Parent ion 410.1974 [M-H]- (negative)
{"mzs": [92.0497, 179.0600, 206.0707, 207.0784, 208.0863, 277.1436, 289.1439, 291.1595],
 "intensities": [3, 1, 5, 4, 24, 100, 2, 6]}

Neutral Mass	411.2059
Formula	C25H25N5O
Smiles	O=C(Cn1cc(-c2ccccc2)c2ncnc(N3CCCCC3)c21)Nc1ccccc1
Name	N-PHENYL-2-[7-PHENYL-4-(PIPERIDIN-1-YL)-5H-PYRROLO[3,2-D]PYRIMIDIN-5-YL]ACETAMIDE
Instrument	Orbitrap ID-X
Collision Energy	NCE 45%
